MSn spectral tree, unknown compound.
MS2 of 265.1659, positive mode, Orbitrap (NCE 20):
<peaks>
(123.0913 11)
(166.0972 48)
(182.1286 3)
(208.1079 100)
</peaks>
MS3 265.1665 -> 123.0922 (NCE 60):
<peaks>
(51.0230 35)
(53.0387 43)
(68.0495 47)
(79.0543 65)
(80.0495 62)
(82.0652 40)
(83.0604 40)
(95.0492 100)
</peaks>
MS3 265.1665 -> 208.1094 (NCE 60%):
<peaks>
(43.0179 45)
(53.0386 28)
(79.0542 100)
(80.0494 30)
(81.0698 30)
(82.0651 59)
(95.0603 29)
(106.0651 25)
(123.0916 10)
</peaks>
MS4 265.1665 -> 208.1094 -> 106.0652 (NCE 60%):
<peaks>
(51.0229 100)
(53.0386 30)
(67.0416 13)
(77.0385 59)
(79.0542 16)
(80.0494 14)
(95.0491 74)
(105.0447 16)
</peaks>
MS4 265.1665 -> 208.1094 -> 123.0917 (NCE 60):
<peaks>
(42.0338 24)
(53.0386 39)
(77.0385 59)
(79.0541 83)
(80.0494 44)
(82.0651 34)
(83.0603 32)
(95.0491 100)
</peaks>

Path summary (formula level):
C13H21N4O2+ -(C6H10N2O2)-> C7H11N2+
C13H21N4O2+ -(C3H7N)-> C10H14N3O2+ -(C3H6N2O2)-> C7H8N+
C13H21N4O2+ -(C3H7N)-> C10H14N3O2+ -(C3H3NO2)-> C7H11N2+
adduct	[M+H]+
formula	C13H20N4O2
smiles	n1c(CC2CCN(C(=O)NC3CC3)CC2)noc1C
